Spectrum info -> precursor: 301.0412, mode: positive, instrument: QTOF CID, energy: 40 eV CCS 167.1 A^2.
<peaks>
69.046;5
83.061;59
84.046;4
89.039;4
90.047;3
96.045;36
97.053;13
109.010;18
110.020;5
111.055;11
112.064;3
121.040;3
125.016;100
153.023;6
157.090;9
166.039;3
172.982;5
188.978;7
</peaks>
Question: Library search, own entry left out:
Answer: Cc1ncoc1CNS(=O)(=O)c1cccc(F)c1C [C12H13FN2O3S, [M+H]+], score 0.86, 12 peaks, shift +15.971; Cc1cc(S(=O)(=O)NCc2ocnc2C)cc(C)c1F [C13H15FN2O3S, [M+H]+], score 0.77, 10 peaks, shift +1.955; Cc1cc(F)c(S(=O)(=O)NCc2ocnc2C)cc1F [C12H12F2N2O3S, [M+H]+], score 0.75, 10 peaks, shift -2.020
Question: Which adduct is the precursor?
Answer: [M+H]+
Question: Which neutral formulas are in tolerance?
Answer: C12H13ClN2O3S (+1.3 ppm), C10H9F5N2OS (-5.5 ppm), C8H15Cl2N4O2P (+9.9 ppm); 71 CHNOPSFCl formulas within 10 ppm
Question: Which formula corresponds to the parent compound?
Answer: C12H13ClN2O3S
Question: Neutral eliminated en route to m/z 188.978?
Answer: C5H8N2O
Question: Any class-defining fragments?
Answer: 125.016 = chlorobenzyl
Question: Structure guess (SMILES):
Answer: Cc1ccc(Cl)c(S(=O)(=O)NCc2ocnc2C)c1
